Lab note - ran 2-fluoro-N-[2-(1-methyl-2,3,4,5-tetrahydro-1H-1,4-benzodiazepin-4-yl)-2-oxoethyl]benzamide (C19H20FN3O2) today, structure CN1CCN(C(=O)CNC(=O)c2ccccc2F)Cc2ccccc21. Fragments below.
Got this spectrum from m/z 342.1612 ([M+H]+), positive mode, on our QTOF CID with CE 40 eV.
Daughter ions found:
+++, above 30% of base peak: 123.024 / 146.097
++, 5-30%: 120.081 / 131.073 / 134.097 / 148.100 / 152.051 / 163.124 / 205.077
+, below 5%: 95.029 / 162.115 / 173.108 / 223.088
Ion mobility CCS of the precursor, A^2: 175.4
